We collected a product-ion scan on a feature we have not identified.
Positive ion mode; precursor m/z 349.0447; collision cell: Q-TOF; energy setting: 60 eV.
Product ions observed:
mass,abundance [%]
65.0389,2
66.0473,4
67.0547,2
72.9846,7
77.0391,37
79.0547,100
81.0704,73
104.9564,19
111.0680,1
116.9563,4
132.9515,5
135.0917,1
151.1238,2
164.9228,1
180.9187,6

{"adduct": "[M+H]+", "neutral_mass": "348.0369", "precursor_ion": "C13H18ClN2O3S2+", "fragments": "180.9187 C4H2ClO2S2+, 116.9563 C4H2ClS+, 81.0704 C6H9+, 79.0547 C6H7+, 77.0391 C6H5+, 66.0473 C5H6+", "formula": "C13H17ClN2O3S2", "rdbe": "6", "groups": "amide, sulfonamide, thiophene, aryl chloride", "smiles": "O=C(NCCNS(=O)(=O)c1ccc(Cl)s1)C1CC1C1CC1"}
